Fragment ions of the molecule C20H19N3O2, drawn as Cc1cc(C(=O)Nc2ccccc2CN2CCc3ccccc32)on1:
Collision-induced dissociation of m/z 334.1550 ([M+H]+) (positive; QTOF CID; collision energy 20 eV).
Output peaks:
- 334.1555[371] C20H20N3O2+
- 241.0975[21] C14H13N2O2+
- 215.0824[999] C12H11N2O2+
- 132.0819[35] C9H10N+
- 132.0452[61] C8H6NO+
- 120.0818[32] C8H10N+
- 118.0660[34] C8H8N+
- 106.0659[21] C7H8N+
